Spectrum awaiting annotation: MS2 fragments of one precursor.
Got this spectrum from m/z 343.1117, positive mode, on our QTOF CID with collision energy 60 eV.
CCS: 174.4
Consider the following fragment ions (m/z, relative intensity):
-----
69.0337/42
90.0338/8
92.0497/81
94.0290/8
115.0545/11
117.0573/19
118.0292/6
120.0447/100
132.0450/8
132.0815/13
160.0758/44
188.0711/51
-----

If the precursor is [M+H]+, then M = 343.1117 - 1.0073 = 342.1044 Da.
Of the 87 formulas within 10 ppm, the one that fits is C18H18N2O3S (+1.8 ppm, RDBE 11).
Formulas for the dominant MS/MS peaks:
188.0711 C11H10NO2+, loss of C7H9NOS
160.0758 C10H10NO+, loss of C8H9NO2S
132.0815 C9H10N+, loss of C9H9NO3S
132.0450 C8H6NO+, loss of C10H13NO2S
120.0447 C7H6NO+, loss of C11H13NO2S
117.0573 C8H7N+, loss of C10H12NO3S
92.0497 C6H6N+, loss of C12H13NO3S
90.0338 C6H4N+, loss of C12H15NO3S
69.0337 C4H5O+, loss of C14H14N2O2S
Record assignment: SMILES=S(C)(=O)c1ccc(NC(=O)c2cccc(NC(=O)C3CC3)c2)cc1; formula=C18H18N2O3S
